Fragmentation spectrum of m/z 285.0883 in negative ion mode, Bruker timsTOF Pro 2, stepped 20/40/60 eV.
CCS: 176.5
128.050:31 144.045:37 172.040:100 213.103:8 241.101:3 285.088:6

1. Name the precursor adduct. [M-H]-
2. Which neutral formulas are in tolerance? C15H14N2O4 (+0.8 ppm), C11H18F3O3P (+3.5 ppm), C13H19FN2S2 (-6.3 ppm), C8H19N2O7P (+9.0 ppm); 39 CHNOPSFCl formulas within 10 ppm
3. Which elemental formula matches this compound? C15H14N2O4
4. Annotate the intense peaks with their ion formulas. 213.103 C13H13N2O-; 128.050 C9H6N-
5. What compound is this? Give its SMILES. O=C(O)C1COCCN1C(=O)c1nccc2ccccc12
